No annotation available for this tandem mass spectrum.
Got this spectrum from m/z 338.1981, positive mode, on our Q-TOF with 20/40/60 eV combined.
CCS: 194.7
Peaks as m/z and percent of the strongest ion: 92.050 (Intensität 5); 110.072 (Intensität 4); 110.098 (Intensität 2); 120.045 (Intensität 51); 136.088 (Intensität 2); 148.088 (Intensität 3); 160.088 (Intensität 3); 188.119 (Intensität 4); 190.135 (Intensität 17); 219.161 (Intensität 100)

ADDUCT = [M+H]+
FORMULA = C19H23N5O
SMILES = O=C(Cc1ccncc1)N1CC(c2nc(C3CC3)n[nH]2)C(C2CC2)C1
